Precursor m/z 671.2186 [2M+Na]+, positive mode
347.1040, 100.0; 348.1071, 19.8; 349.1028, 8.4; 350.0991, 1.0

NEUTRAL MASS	324.1144
FORMULA	C15H20N2O4S
INSTRUMENT	Bruker timsTOF Pro 2
COLLISION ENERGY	20 eV
CCS	239.0
